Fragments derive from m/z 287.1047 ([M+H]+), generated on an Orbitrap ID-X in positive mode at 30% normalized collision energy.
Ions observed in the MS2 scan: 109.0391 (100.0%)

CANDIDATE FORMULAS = C13H19FN2S2 (+0.2 ppm), C14H19ClO4 (+0.8 ppm), C13H11FN6O (-1.4 ppm), C7H19ClN6O2S (-1.6 ppm), C15H14F4O (-2.3 ppm); 22 CHNOPSFCl formulas within 5 ppm
FORMULA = C13H11FN6O
SMILES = Cn1cc(C(=O)Nc2n[nH]c(-c3ccccc3F)n2)cn1
